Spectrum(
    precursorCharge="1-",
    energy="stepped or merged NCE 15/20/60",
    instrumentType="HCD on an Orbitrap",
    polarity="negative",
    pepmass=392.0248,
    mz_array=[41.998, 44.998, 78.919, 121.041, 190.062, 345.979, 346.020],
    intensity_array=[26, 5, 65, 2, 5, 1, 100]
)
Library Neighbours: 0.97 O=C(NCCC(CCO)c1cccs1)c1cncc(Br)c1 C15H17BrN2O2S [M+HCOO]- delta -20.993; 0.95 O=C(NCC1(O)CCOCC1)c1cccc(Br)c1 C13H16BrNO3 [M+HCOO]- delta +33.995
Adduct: [M+HCOO]-
Neutral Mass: 347.0269
Formula: C15H14BrN3O2
Fragments: 346.020 C15H13BrN3O2-; 190.062 C9H8N3O2-; 78.919 Br-; 41.998 CNO-
Smiles: O=C(NCCNC(=O)c1ccccc1Br)c1ccncc1
